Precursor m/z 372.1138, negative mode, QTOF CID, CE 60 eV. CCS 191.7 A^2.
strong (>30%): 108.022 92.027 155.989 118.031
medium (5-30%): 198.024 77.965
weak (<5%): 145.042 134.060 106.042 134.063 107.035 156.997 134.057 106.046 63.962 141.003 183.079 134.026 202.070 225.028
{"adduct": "[M-H]-", "precursor_ion": "C17H18N5O3S-", "formula": "C17H19N5O3S", "rdbe": "11", "smiles": "CC(NS(=O)(=O)c1ccc(OCc2ccccc2)cc1)c1nnnn1C"}
